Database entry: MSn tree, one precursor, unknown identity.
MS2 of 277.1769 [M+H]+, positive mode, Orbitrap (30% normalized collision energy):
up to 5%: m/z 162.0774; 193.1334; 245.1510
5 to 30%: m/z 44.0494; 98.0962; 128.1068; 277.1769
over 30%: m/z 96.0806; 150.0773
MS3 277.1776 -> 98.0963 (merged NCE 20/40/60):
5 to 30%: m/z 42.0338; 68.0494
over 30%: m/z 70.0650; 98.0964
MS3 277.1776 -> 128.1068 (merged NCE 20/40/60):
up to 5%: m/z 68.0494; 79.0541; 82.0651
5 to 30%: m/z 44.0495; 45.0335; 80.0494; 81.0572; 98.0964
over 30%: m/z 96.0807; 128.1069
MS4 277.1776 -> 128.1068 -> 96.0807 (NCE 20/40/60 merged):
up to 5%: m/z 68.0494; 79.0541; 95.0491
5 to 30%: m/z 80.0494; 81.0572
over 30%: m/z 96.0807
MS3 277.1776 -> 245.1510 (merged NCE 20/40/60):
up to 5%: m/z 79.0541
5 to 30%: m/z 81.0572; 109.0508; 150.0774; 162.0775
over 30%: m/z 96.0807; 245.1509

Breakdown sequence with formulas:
C13H21N6O+ -(C7H9N5O)-> C6H12N+
C13H21N6O+ -(C6H7N5)-> C7H14NO+ -(CH4O)-> C6H10N+
C13H21N6O+ -(CH4O)-> C12H17N6+
{"formula": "C13H20N6O", "smiles": "COCC1(CNc2cc(C)nc3ncnn23)CCCN1"}
